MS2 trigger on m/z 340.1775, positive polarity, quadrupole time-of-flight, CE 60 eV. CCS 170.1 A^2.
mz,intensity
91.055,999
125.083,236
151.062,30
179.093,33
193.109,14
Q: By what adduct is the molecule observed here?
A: [M+H]+
Q: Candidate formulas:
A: C18H21N5O2 (+2.1 ppm), C15H31ClNO3P (-8.2 ppm), C12H26ClN5O4 (+8.5 ppm); 33 CHNOPSFCl formulas within 10 ppm
Q: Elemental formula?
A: C18H21N5O2
Q: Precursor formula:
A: C18H22N5O2+
Q: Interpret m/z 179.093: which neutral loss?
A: C10H11NO
Q: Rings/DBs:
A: 11
Q: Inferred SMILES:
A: C1CC(=O)N(Cc2ccccc2)CC1C(=O)Nc1nncn1C1CC1
